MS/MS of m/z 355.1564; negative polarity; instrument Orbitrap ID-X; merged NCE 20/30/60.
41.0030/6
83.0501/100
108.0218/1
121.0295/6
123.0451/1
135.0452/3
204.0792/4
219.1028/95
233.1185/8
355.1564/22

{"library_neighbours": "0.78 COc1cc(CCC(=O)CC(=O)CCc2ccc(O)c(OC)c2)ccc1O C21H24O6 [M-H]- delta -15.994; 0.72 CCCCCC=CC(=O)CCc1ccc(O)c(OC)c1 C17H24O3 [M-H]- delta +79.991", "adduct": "[M-H]-", "candidate_formulas": "C9H19F3N10O2 (-2.2 ppm), C12H26F2N6S2 (+2.3 ppm), C21H24O5 (+3.7 ppm); 31 CHNOPSFCl formulas within 5 ppm", "formula": "C21H24O5", "fragments": "233.1185 C14H17O3-; 219.1028 C13H15O3-; 83.0501 C5H7O-", "rdbe": "10", "np_class": "Shikimates and Phenylpropanoids; Diarylheptanoids", "groups": "ketone, phenol, methoxy, benzene ring", "name": "Gingerenone A", "smiles": "C(=O)(C=CCCc1ccc(O)c(OC)c1)CCc1ccc(O)c(OC)c1"}
